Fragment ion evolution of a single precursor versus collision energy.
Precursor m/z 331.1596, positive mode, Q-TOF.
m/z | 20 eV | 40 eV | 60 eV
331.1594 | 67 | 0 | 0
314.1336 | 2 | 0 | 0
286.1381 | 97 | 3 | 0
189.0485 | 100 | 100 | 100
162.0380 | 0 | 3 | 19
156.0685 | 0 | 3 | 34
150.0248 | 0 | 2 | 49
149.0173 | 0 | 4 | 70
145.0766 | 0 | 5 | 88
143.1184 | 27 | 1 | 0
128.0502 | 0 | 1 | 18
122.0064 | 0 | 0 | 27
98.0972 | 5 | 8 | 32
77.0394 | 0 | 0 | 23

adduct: [M+H]+
fragments: 286.1381 C16H20N3S+; 189.0485 C10H9N2S+; 150.0248 C7H6N2S+; 149.0173 C7H5N2S+; 143.1184 C7H15N2O+; 122.0064 C6H4NS+; 98.0972 C6H12N+; 77.0394 C6H5+
formula: C17H22N4OS
smiles: CC1(C(N)=O)CCCCN1Cc1csc(Nc2ccccc2)n1
